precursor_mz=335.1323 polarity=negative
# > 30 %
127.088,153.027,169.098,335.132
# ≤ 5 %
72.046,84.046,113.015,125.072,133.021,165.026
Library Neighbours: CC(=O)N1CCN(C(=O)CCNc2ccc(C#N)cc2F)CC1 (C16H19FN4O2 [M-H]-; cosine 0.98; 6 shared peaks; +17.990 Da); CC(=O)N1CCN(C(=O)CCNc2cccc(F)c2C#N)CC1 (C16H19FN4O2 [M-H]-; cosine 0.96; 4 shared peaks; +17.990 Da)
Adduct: [M-H]-
Neutral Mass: 336.1398
Candidate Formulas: C12H23F3O7 (0.0 ppm), C16H18F2N4O2 (-0.6 ppm), C19H17FN4O (+2.8 ppm), C9H23F2N4O5P (+6.4 ppm), C10H20F4N4O4 (-7.4 ppm); 58 CHNOPSFCl formulas within 10 ppm
Formula: C16H18F2N4O2
Smiles: CC(=O)N1CCN(C(=O)CCNc2c(F)cc(C#N)cc2F)CC1
Instrument: Bruker timsTOF Pro 2
Collision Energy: 20/40/60 eV combined
Ccs: 176.4
